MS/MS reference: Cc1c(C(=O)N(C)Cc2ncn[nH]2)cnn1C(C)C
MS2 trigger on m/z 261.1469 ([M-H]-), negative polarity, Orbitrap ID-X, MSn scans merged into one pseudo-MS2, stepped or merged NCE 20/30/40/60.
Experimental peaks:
261.1461 (rel. 69) <C12H17N6O->
180.1137 (rel. 53) <C9H14N3O->
123.0928 (rel. 63) <C7H11N2->
111.0675 (rel. 13) <C4H7N4->
107.0615 (rel. 5) <C6H7N2->
81.0457 (rel. 100) <C4H5N2->
81.0332 (rel. 13) <C3H3N3->
80.0506 (rel. 2)
80.0379 (rel. 4) <C4H4N2->
68.0253 (rel. 9) <C2H2N3->
65.0144 (rel. 7) <C3HN2->
41.0144 (rel. 3)
40.0191 (rel. 9) <C2H2N->
